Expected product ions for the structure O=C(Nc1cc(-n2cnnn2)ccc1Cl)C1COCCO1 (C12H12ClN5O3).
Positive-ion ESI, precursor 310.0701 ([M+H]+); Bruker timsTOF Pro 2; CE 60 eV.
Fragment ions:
[166.018, 0.32],[157.066, 0.13],[139.006, 0.51],[133.064, 1.00],[132.056, 0.11],[123.996, 0.19] C6H3ClN+,[106.053, 0.14],[105.045, 0.23],[103.029, 0.16],[90.034, 0.13] C6H4N+,[87.044, 0.20] C4H7O2+
Collision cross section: 176.5
